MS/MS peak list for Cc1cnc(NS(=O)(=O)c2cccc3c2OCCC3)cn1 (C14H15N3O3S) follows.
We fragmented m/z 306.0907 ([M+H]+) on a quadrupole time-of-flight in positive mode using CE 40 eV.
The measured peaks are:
mid-size peaks (5 to 30%): m/z 149.061, 79.055 [C6H7+], 77.040 [C6H5+], 103.055 [C8H7+], 121.066 [C8H9O+], 109.064
big peaks (over 30%): m/z 105.035 [C7H5O+], 105.071 [C8H9+]
Ion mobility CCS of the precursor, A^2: 167.2
